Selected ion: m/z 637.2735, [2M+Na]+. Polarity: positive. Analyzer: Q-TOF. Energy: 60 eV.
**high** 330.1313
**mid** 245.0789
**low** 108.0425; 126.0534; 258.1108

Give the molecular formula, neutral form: C16H21NO5. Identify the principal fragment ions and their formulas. 330.1313 C16H21NNaO5+, 258.1108 C13H17NNaO3+, 108.0425 C4H7NNaO+. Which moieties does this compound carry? carboxylic acid, amide, benzene ring. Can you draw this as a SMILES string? O1CCCOc2cc(CCC(=O)N(C)CCC(=O)O)ccc21.
